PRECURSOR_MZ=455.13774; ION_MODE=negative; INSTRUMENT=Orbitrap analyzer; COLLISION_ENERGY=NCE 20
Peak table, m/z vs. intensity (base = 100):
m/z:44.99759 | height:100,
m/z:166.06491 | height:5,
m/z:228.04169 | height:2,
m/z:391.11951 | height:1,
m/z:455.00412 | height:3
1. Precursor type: [M+HCOO]-
2. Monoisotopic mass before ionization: 410.1397
3. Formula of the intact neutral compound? C23H23ClN2O3
4. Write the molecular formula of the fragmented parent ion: C24H24ClN2O5-
5. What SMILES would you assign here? COc1cc(NCC(O)Cn2c3ccccc3c3ccccc32)c(OC)cc1Cl
